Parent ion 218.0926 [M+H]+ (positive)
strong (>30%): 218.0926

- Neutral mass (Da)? 217.0851
- So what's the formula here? C11H11N3O2
- Instrument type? Orbitrap ID-X
- CE: NCE 20
